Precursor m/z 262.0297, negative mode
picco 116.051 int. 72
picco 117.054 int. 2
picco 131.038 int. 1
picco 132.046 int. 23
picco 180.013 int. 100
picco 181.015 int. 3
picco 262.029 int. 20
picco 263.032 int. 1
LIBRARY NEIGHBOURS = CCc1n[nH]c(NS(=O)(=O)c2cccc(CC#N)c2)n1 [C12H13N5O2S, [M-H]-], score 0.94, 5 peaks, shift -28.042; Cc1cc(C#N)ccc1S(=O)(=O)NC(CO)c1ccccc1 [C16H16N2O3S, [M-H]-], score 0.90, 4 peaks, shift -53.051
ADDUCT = [M-H]-
FORMULA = C11H9N3O3S
FRAGMENTS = 180.013 C8H6NO2S-; 116.051 C8H6N-
SMILES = Cc1cc(C#N)ccc1S(=O)(=O)Nc1ccon1
INSTRUMENT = Bruker timsTOF Pro 2
COLLISION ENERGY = stepped 20/40/60 eV
CCS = 151.7
